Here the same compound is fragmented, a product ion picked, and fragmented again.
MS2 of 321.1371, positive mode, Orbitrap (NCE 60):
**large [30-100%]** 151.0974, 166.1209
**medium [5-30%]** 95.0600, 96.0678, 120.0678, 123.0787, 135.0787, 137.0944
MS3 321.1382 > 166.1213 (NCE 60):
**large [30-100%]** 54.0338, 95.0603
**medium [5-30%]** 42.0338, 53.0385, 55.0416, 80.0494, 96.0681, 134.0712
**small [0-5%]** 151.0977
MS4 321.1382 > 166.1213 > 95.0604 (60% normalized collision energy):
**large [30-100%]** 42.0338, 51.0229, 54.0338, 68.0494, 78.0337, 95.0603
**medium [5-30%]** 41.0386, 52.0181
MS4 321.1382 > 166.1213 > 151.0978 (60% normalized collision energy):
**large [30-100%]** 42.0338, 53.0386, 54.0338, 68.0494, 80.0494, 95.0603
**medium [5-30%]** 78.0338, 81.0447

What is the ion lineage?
C15H21N4O2S+ -(C7H7O2S)-> C8H14N4+ -(CH3)-> C7H11N4+
Identify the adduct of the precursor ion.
[M+H]+
Determine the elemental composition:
C15H20N4O2S
Predicted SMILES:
Cc1nc(N(C)C)nc(C)c1NS(=O)(=O)Cc1ccccc1
